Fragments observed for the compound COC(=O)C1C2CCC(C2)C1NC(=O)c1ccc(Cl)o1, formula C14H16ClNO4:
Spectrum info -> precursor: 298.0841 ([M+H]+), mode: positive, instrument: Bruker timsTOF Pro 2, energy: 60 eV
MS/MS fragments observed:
  picco 65.0396 int. 19
  picco 72.9836 int. 15
  picco 77.0387 int. 15
  picco 77.0471 int. 3
  picco 91.0535 int. 10
  picco 93.0340 int. 100
  picco 93.0714 int. 7
  picco 121.0661 int. 36
  picco 128.9737 int. 13
  picco 191.0011 int. 2
CCS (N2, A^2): 165.2
